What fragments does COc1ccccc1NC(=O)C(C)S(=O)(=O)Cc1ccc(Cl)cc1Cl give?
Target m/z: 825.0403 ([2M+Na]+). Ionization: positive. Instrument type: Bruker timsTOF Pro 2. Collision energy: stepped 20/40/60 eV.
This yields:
strong (>30%): 424.015
weak (<5%): 158.070 170.058 200.069
